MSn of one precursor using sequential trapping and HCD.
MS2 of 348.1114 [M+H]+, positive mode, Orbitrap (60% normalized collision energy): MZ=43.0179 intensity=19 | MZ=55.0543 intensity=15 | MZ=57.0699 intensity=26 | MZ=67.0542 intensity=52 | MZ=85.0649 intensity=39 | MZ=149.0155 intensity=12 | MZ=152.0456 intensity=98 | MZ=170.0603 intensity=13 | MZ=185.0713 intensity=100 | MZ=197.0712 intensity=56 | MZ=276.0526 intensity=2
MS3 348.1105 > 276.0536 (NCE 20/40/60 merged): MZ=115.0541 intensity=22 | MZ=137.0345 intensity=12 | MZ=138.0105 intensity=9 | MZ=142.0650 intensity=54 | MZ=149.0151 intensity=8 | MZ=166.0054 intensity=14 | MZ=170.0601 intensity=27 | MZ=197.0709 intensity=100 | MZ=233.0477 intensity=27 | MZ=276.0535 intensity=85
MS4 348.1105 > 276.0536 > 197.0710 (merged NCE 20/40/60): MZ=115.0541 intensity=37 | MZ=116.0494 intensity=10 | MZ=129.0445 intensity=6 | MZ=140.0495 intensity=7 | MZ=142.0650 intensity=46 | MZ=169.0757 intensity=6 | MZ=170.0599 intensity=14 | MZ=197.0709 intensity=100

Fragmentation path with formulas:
C17H19ClN3O3+ -(C4H8O)-> C13H11ClN3O2+ -(CH2ClNO)-> C12H9N2O+
Question: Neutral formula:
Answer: C17H18ClN3O3
Question: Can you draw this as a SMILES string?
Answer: O=C1NC2=C(C(=O)N(CC3CCCO3)C2)C(c2ccccc2Cl)N1
